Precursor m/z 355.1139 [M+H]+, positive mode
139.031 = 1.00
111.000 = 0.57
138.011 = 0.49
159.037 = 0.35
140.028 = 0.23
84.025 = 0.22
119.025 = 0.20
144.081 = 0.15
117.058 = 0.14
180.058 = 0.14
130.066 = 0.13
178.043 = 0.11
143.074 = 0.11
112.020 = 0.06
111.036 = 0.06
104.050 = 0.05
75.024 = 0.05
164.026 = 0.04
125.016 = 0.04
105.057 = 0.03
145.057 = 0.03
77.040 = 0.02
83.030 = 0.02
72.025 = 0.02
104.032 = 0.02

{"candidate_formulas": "C16H17ClF2N4O (+2.1 ppm), C17H20F2N2S2 (+8.5 ppm), C7H18F4N8S2 (+9.7 ppm); 107 CHNOPSFCl formulas within 10 ppm", "formula": "C16H17ClF2N4O", "precursor_ion": "C16H18ClF2N4O+", "fragments": "144.081 C10H10N+, 139.031 C8H8Cl+, 138.011 C7H5ClN+, 119.025 C6H3N2O+, 111.000 C6H4Cl+", "groups": "amide, aniline nitrogen, benzene ring, pyrrolidine, pyrazole, aryl chloride", "smiles": "O=C(NC1CCN(c2ccc(Cl)cc2)C1)c1ccnn1CC(F)F", "instrument": "Bruker timsTOF Pro 2", "collision_energy": "60 eV", "ccs": "179.5"}
